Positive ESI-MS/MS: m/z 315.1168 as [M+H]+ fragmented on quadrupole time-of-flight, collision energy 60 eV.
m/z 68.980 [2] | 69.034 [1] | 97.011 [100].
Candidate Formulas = C17H18N2O2S (+2.0 ppm), C14H17ClF2N4 (-4.6 ppm), C18H19O3P (+7.5 ppm), C14H22N2O2S2 (-8.7 ppm), C9H16F6N2O3 (+9.6 ppm); 53 CHNOPSFCl formulas within 10 ppm
Formula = C17H18N2O2S
Fragments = 97.011 C5H5S+
Smiles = CN(Cc1ccsc1)C(=O)c1cccc(NC(=O)C2CC2)c1
Name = 3-cyclopropaneamido-N-methyl-N-[(thiophen-3-yl)methyl]benzamide
